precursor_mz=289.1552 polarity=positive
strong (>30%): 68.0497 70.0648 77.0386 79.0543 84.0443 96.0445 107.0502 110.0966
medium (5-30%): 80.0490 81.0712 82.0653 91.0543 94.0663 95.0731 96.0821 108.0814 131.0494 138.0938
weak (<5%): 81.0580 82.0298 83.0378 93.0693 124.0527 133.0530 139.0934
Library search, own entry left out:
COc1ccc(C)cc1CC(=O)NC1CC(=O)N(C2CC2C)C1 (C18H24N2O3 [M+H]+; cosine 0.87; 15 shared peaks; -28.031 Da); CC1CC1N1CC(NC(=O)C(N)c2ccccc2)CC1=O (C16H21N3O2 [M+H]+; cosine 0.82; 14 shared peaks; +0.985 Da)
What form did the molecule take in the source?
[M+H]+
Which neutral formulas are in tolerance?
C7H22FN6O3P (+1.5 ppm), C16H20N2O3 (+1.8 ppm), C13H24ClF3O (+4.0 ppm), C12H24F3O2P (+4.6 ppm), C11H21ClN6O (+4.8 ppm); 20 CHNOPSFCl formulas within 10 ppm
Chemical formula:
C16H20N2O3
Which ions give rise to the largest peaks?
110.0966 C7H12N+, 107.0502 C7H7O+, 77.0386 C6H5+
Rings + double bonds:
8
Output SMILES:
CC1CC1N1CC(NC(=O)Cc2ccccc2O)CC1=O
MS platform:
Bruker timsTOF Pro 2
Energy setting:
60 eV
CCS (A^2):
167.9
